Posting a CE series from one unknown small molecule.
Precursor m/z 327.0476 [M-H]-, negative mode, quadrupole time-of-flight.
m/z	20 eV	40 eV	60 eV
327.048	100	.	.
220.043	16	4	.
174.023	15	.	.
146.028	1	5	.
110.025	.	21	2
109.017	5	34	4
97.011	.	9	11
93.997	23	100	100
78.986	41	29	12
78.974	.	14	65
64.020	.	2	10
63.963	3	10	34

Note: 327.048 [C13H15N2O4S2-] is the top peak at low CE, replaced by 93.997 [CH4NO2S-] once the energy is high.
1. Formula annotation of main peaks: 220.043 C11H10NO2S-, 174.023 C6H8NO3S-, 110.025 C5H4NO2-, 97.011 C5H5S-, 93.997 CH4NO2S-, 78.986 CH3O2S-, 78.974 HNO2S-, 64.020 C4H2N-
2. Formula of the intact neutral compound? C13H16N2O4S2
3. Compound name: 5-(methanesulfonamidomethyl)-N-[(5-methylthiophen-2-yl)methyl]furan-2-carboxamide
4. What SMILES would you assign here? Cc1ccc(CNC(=O)c2ccc(CNS(C)(=O)=O)o2)s1
